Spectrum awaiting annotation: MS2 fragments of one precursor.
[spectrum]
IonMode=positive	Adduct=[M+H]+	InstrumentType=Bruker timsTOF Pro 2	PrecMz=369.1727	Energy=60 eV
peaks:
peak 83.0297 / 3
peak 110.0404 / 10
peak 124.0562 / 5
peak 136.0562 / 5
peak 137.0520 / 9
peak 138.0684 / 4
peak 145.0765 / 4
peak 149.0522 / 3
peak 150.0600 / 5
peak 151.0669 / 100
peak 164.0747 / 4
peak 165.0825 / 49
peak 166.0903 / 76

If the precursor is [M+H]+, then M = 369.1727 - 1.0073 = 368.1654 Da.
Accurate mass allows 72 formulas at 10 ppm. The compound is C20H21FN4O2 (+1.5 ppm, 12 rings plus double bonds).
Working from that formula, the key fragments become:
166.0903 C9H11FN2+, loss of C11H11N2O2
165.0825 C9H10FN2+, loss of C11H12N2O2
151.0669 C8H8FN2+, loss of C12H14N2O2
150.0600 C8H7FN2+, loss of C12H15N2O2
145.0765 C9H9N2+, loss of C11H13FN2O2
137.0520 C7H6FN2+, loss of C13H16N2O2
136.0562 C8H7FN+, loss of C12H15N3O2
124.0562 C7H7FN+, loss of C13H15N3O2
110.0404 C6H5FN+, loss of C14H17N3O2
Conclusion: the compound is Cc1cc(C(=O)N2CCN(C)c3cc(F)ccc32)c2c(C(C)C)noc2n1, formula C20H21FN4O2.
